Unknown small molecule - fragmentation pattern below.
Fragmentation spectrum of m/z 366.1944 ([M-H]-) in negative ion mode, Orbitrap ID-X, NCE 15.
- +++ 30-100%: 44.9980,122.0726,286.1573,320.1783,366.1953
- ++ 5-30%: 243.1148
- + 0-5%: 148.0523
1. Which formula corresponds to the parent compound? C20H25N5O2
2. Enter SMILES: O=C(NCc1ccc(C(=O)N2CCCCC2)cc1)N1CCn2cncc2C1
